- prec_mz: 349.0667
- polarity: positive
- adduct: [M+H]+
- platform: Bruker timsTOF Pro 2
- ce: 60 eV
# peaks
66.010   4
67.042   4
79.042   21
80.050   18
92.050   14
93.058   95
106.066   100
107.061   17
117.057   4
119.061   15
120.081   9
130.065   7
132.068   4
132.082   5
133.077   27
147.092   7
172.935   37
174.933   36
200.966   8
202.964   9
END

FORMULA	C15H17BrN4O
PRECURSOR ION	C15H18BrN4O+
SMILES	CCn1cc(Br)c(C(=O)N(Cc2ccncc2)C2CC2)n1
NAME	4-bromo-N-cyclopropyl-1-ethyl-N-[(pyridin-4-yl)methyl]-1H-pyrazole-3-carboxamide
